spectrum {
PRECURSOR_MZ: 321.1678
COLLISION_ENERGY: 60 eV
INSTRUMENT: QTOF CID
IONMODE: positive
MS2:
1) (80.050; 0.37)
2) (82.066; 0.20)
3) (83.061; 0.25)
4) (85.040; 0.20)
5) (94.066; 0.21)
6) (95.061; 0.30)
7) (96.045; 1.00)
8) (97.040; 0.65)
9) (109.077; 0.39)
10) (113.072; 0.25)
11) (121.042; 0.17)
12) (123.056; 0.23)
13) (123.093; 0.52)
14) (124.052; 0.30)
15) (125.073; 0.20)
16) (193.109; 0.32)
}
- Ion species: [M+H]+
- MONOISOTOPIC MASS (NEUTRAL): 320.1597
- Annotated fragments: 123.093 C7H11N2+; 109.077 C6H9N2+; 97.040 C4H5N2O+; 96.045 C5H6NO+; 80.050 C5H6N+
- How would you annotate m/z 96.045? C5H6NO+
- State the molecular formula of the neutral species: C14H20N6O3
- Substructure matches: amide; pyrazole
- Inferred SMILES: CCn1cc(OC2COCC2NC(=O)c2nnn(C)c2C)cn1
